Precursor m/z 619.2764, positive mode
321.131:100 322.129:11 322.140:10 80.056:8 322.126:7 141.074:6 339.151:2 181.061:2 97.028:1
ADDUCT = [2M+Na]+
FORMULA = C16H18N4O2
RDBE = 10
SMILES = CCN1C(=O)CCc2cc(NC(=O)c3cnn(C)c3)ccc21
INSTRUMENT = Bruker timsTOF Pro 2
COLLISION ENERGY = 40 eV
CCS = 239.9
